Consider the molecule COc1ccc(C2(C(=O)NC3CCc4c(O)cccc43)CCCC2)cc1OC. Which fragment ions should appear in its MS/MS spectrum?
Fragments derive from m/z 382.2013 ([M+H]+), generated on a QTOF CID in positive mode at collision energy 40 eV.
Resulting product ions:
large (30-100%) | 133.065 [C9H9O+]	205.123 [C13H17O2+]
medium (5-30%) | 105.070 [C8H9+]	151.076 [C9H11O2+]
small (0-5%) | 67.054 [C5H7+]	112.076 [C6H10NO+]	139.076 [C8H11O2+]	164.084 [C10H12O2+]
CCS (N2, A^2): 196.4
